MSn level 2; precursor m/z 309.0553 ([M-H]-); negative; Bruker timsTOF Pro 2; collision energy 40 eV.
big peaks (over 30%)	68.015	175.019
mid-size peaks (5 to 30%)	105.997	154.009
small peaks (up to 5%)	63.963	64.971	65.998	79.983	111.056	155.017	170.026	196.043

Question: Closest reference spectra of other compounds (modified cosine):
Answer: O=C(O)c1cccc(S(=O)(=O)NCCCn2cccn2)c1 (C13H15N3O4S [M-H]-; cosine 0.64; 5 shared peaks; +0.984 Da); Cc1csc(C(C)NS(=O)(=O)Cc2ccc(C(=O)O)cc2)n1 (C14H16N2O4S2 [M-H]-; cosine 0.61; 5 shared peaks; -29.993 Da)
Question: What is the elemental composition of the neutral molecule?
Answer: C13H14N2O5S
Question: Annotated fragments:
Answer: 154.009 C7H6O2S-, 105.997 C2H4NO2S-, 68.015 C3H2NO-
Question: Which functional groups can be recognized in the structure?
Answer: carboxylic acid; sulfonamide; benzene ring
Question: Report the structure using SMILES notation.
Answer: Cc1ccc(S(=O)(=O)NC(C)c2ccon2)cc1C(=O)O
